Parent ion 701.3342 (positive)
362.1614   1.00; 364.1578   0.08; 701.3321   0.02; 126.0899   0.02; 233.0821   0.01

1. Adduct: [2M+Na]+
2. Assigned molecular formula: C17H26ClN3O2
3. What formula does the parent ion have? C34H52Cl2N6NaO4+
4. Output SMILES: CC(CO)C(C)NC(=O)NC1CCCN(c2ccccc2Cl)C1
5. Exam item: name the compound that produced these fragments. 1-[1-(2-chlorophenyl)piperidin-3-yl]-3-(4-hydroxy-3-methylbutan-2-yl)urea
6. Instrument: Bruker timsTOF Pro 2
7. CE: 20/40/60 eV combined
8. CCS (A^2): 265.0
